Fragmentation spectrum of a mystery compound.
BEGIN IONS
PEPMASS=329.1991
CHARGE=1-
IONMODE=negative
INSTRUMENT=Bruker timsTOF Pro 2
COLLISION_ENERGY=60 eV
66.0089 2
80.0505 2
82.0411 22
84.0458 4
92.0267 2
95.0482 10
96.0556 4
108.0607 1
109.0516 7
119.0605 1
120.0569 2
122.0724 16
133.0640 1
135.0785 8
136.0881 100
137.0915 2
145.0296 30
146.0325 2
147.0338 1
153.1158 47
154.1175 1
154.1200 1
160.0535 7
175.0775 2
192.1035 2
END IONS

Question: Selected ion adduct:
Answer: [M-H]-
Question: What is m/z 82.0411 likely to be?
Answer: C3H4N3-
Question: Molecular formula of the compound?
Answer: C18H26N4O2
Question: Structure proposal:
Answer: COc1cccc(C(C)CC(=O)NC(c2nnc(C)[nH]2)C(C)C)c1
